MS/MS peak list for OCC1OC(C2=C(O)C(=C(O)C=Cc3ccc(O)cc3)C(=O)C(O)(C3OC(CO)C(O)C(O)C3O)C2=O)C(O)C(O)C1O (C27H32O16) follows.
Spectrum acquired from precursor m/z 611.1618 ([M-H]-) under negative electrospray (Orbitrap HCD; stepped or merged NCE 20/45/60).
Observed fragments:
mz,intensity
119.0495,100
611.1613,80
287.0550,52
207.0500,47
313.0706,46
145.0287,36
286.0470,30
136.9873,27
